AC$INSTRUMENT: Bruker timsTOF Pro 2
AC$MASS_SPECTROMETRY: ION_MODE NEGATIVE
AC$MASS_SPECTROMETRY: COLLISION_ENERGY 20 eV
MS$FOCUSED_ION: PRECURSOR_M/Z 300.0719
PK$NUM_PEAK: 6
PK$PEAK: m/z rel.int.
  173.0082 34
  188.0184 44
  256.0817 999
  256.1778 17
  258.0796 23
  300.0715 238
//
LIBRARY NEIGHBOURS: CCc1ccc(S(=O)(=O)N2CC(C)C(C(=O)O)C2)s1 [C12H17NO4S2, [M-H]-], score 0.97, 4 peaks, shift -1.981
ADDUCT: [M-H]-
FORMULA: C13H16FNO4S
PRECURSOR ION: C13H15FNO4S-
NEUTRAL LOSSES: CO2 (carbon dioxide) to 256.0817
RDBE: 6
SMILES: C(=O)(O)C1(C)CCN(S(=O)(=O)c2ccc(F)c(C)c2)C1
